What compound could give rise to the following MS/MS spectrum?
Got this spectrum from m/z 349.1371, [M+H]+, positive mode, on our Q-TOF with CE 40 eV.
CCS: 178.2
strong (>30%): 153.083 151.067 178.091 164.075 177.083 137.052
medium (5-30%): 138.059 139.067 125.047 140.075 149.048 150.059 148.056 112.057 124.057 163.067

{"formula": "C18H18F2N2O3", "smiles": "c1cc(OCC(O)CN2CCC(=O)Nc3cc(F)ccc32)ccc1F"}
